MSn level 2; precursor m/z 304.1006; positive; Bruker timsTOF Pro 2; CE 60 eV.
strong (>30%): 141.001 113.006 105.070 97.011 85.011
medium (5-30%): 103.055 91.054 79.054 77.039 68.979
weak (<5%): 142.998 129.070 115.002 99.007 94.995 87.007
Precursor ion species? [M+H]+
Which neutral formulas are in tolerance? C6H13ClF3N9 (-0.4 ppm), C16H17NO3S (+1.3 ppm), C11H18ClN5OS (+4.2 ppm), C13H15F2NO5 (+4.9 ppm), C16H14FNO4 (+8.7 ppm); 46 CHNOPSFCl formulas within 10 ppm
Give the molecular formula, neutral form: C16H17NO3S
Write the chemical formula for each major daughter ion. 141.001 C6H5O2S+; 113.006 C5H5OS+; 105.070 C8H9+; 97.011 C5H5S+; 85.011 C4H5S+
What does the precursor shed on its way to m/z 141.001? C10H13NO
Substructure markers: 91.054 = benzyl/tropylium; 77.039 = phenyl
Molecular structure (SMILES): CC(CC(=O)NCc1ccc(C(=O)O)s1)c1ccccc1
Name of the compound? 5-[(3-phenylbutanamido)methyl]thiophene-2-carboxylic acid
